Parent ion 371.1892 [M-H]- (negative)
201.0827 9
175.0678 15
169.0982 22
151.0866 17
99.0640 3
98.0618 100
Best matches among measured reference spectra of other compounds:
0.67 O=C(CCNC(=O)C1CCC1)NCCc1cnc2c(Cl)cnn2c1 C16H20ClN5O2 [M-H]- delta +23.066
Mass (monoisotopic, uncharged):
372.1962
Candidate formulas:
C20H25FN4O2 (+0.9 ppm), C17H29FN4O2S (-8.2 ppm), C15H32O10 (-8.3 ppm); 63 CHNOPSFCl formulas within 10 ppm
Proposed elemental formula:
C20H25FN4O2
Precursor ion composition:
C20H24FN4O2-
Top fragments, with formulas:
169.0982 C8H13N2O2-, 151.0866 C8H11N2O-, 98.0618 C5H8NO-
What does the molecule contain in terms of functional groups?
amide; benzene ring; pyrazole; aryl fluoride
Give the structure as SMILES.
Cc1c(C(C)NC(=O)CCNC(=O)C2CC2C)cnn1-c1ccc(F)cc1
Name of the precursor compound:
N-{1-[1-(4-fluorophenyl)-5-methyl-1H-pyrazol-4-yl]ethyl}-3-[(2-methylcyclopropyl)formamido]propanamide
Instrument:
Bruker timsTOF Pro 2
Collision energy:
40 eV
Collision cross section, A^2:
190.7
